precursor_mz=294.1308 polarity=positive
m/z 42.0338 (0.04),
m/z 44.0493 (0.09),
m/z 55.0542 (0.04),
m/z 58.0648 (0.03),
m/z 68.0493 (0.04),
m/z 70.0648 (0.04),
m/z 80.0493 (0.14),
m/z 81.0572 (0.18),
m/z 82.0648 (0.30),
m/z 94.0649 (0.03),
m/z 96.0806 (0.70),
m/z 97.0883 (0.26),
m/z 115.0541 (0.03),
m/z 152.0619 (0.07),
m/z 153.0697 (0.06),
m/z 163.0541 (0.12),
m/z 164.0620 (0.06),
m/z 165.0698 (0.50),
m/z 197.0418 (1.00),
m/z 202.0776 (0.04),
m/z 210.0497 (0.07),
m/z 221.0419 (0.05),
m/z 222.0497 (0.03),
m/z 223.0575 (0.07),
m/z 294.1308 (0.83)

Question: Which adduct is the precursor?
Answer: [M+H]+
Question: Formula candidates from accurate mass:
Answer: C11H15N7O3 (-0.4 ppm), C11H20F5NS (-0.5 ppm), C19H19NS (-1.0 ppm), C16H17F2NO2 (+2.7 ppm), C8H16FN7O4 (-4.3 ppm); 14 CHNOPSFCl formulas within 5 ppm
Question: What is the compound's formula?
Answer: C19H19NS
Question: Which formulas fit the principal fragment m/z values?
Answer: 197.0418 C13H9S+, 165.0698 C13H9+, 97.0883 C6H11N+, 96.0806 C6H10N+, 82.0648 C5H8N+
Question: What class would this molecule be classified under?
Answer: 1-benzothiopyrans
Question: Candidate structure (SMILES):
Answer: CN1CCC(=C2c3ccccc3Sc3ccccc32)CC1
Question: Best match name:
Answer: pimethixene
Question: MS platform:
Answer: Orbitrap ID-X, MSn scans merged into one pseudo-MS2
Question: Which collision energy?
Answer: merged NCE 20/40/45/60
